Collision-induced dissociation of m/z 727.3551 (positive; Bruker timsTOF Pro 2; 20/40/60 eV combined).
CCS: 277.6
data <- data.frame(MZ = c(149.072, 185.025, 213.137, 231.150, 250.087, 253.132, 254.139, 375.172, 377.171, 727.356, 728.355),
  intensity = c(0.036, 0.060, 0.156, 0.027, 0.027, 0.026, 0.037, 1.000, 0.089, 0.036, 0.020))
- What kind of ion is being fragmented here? [2M+Na]+
- Anyone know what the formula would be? C18H28N2O3S
- Can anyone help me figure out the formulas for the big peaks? 213.137 C12H18N2Na+, 185.025 C6H10NaO3S+, 149.072 C8H9N2O+
- What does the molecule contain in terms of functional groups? sulfone; pyridine
- Best-matching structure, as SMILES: Cc1ccn(C(=O)CS(=O)(=O)CC(C)C)c(=NC2CCCCC2)c1
